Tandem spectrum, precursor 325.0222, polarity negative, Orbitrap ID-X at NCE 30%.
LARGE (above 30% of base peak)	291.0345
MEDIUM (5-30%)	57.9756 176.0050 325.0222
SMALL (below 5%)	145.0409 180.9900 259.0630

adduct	[M-H]-
candidate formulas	C15H10N4OS2 (-0.4 ppm), C12H11N2O7P (-2.8 ppm), C7H16Cl2N2O8 (+3.4 ppm), C17H11ClN2OS (+4.3 ppm), C9H8Cl2N10 (-4.8 ppm); 57 CHNOPSFCl formulas within 5 ppm
formula	C15H10N4OS2
fragments	176.0050 C8H4N2OS-
smiles	O=c1nc(SCc2cccc3nsnc23)[nH]c2ccccc12
